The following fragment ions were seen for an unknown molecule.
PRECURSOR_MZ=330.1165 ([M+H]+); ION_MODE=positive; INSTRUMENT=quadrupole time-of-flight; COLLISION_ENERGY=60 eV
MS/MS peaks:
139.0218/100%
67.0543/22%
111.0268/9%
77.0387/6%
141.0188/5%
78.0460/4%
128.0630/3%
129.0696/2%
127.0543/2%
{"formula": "C18H19NO3S", "smiles": "Cc1cc(C(=O)N2CC(C(=O)O)C(c3ccccc3)C2)sc1C", "name": "rac-(3R,4R)-1-(4,5-dimethylthiophene-2-carbonyl)-4-phenylpyrrolidine-3-carboxylic acid"}
